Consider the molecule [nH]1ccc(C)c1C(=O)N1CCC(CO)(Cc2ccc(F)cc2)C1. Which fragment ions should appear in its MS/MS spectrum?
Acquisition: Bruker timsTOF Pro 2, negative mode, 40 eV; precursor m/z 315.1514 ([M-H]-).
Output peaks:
strong (>30%): 123.0569
medium (5-30%): 80.0505 105.0455 147.0616 149.0768 285.1425
weak (<5%): 109.0467 124.0398 135.0558 315.1538
CCS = 175.9
